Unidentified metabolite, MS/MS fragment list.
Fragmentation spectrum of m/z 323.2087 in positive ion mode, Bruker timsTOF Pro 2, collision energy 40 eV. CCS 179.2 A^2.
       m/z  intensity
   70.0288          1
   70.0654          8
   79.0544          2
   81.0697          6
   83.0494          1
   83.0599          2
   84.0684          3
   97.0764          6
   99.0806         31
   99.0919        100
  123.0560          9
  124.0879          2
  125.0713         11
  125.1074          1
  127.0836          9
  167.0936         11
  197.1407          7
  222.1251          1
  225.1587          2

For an [M+H]+ ion, the uncharged species has mass 323.2087 - 1.0073 = 322.2014 Da.
Candidates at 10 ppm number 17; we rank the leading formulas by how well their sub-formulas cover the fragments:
C16H26N4O3 +2.9 ppm, 96%
C14H23FN8 -4.8 ppm, 91%
C10H27N8O2P +6.1 ppm, 87%
C9H23FN10O2 +7.7 ppm, 87%
C21H26N2O -9.6 ppm, 86%
m/z 123.0560 fits C16H26N4O3 (as C6H7N2O+) and rules out C14H23FN8.
The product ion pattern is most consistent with C16H26N4O3 (mass error +2.9 ppm, RDBE 6).
Going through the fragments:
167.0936 C7H11N4O+, loss of C9H16O2
125.0713 C6H9N2O+, loss of C10H18N2O2
123.0560 C6H7N2O+, loss of C10H20N2O2
99.0919 C5H11N2+, loss of C11H16N2O3
99.0806 C6H11O+, loss of C10H16N4O2
The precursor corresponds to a C16H26N4O3 species with structure CCc1nc(CN2CCN(C(=O)C3CCCOC3C)CC2)no1.
